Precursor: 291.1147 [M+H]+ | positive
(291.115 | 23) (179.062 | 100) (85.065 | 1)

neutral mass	290.1067
candidate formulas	C15H15FN2O3 (+2.6 ppm), C12H20Cl2N4 (+3.2 ppm), C10H21F3N2S2 (-8.3 ppm), C10H13F3N6O (-9.9 ppm); 40 CHNOPSFCl formulas within 10 ppm
formula	C15H15FN2O3
smiles	O=C(Nc1nc(-c2ccccc2F)co1)C1CCOCC1
name	N-[4-(2-fluorophenyl)-1,3-oxazol-2-yl]oxane-4-carboxamide
instrument	Bruker timsTOF Pro 2
collision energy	20 eV
ccs	164.4
